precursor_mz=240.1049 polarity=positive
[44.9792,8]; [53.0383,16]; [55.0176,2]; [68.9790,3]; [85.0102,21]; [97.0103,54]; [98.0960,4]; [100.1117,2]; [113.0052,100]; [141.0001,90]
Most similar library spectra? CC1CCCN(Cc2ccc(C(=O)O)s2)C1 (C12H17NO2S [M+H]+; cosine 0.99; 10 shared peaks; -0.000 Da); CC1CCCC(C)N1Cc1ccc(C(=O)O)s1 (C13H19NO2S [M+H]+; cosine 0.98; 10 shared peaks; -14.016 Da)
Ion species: [M+H]+
Which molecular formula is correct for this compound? C12H17NO2S
Functional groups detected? carboxylic acid, tertiary amine, piperidine, thiophene
Assigned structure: CC1CCCCN1Cc1ccc(C(=O)O)s1
MS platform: Orbitrap ID-X
Collision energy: NCE 60
